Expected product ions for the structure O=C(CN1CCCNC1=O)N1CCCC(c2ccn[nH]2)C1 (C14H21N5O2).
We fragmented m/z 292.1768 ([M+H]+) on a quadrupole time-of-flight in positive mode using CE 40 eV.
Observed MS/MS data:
113.0715  999; 152.1189  671; 141.0664  95; 123.0925  77; 83.0613  53;
135.0924  52; 70.0663  40; 150.1031  25
